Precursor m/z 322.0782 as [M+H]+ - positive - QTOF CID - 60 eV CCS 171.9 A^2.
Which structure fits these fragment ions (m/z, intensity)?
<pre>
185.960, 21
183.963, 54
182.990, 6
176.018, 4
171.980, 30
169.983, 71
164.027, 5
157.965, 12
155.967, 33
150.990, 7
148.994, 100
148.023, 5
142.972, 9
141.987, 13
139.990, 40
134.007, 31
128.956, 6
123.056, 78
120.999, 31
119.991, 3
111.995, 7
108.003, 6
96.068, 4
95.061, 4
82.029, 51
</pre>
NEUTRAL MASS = 321.0703
FORMULA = C15H16ClN3OS
PRECURSOR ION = C15H17ClN3OS+
GROUPS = amide, thioether, benzene ring, pyrazole, aryl chloride
SMILES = Cc1c(C(=O)N2CCCSc3ccc(Cl)cc32)cnn1C
